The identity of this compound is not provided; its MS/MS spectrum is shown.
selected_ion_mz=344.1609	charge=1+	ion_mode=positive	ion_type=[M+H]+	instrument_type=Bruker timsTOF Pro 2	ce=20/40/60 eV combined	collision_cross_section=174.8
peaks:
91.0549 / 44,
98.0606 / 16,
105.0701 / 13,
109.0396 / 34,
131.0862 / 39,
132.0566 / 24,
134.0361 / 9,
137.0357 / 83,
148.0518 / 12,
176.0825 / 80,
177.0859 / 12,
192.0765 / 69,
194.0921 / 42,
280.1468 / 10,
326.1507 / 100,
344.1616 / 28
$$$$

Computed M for [M+H]+: 344.1609 - 1.0073 = 343.1536
Considering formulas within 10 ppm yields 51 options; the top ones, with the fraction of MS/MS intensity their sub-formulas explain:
C11H21N9O2S -0.8 ppm, 98%
C18H21N3O4 +1.2 ppm, 100%
C15H22FN3O5 -2.1 ppm, 100%
C16H26NO5P -3.6 ppm, 98%
Parsimony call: C18H21N3O4 (+1.2 ppm, RDBE 10) beats C15H22FN3O5, which covers the fragments equally but needs more heteroatom kinds.
MS2 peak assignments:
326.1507 C18H20N3O3+, loss of water (H2O)
192.0765 C9H10N3O2+, loss of C9H12O2
176.0825 C9H10N3O+, loss of C9H12O3
137.0357 C6H5N2O2+, loss of C12H17NO2
91.0549 C7H7+, loss of C11H15N3O4; benzyl/tropylium
Give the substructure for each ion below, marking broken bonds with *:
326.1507 *C(=O)c1cnn(C)c1C(=O)N1CCOC(CCc2ccccc2)C1
192.0765 *c1cnn(C)c1C(=O)N1CCOC(*)C1
137.0357 *C(=O)c1cnn(C)c1C(*)=O
91.0549 *Cc1ccccc1
Verdict: OC(=O)c1cnn(C)c1C(=O)N1CCOC(CCc2ccccc2)C1 (formula C18H21N3O4).
